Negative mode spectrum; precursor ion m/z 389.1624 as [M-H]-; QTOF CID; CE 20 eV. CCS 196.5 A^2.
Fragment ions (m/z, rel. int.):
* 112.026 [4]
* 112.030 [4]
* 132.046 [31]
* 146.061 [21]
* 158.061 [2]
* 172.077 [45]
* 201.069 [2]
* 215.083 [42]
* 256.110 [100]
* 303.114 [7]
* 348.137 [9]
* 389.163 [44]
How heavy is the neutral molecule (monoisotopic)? 390.1692. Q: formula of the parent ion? C22H21N4O3-. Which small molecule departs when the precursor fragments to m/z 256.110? C8H7NO. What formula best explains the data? C22H22N4O3. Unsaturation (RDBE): 14. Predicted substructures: amide; lactam; benzene ring. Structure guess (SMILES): Cc1noc(C(C)NC(=O)C(Cc2ccccc2)N2Cc3ccccc3C2=O)n1. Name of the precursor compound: (2R)-N-[1-(3-methyl-1,2,4-oxadiazol-5-yl)ethyl]-2-(1-oxo-2,3-dihydro-1H-isoindol-2-yl)-3-phenylpropanamide.
